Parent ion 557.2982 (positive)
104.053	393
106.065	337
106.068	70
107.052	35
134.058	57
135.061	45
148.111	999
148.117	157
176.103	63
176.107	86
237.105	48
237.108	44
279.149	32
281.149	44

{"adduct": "[2M+H]+", "neutral_mass": "278.1453", "formula": "C15H22N2OS", "fragments": "148.111 C10H14N+; 106.065 C7H8N+; 104.053 C4H10NS+", "smiles": "CC(C)Nc1ccc(CC(=O)N2CCSCC2)cc1", "instrument": "Bruker timsTOF Pro 2", "collision_energy": "60 eV", "ccs": "242.9"}
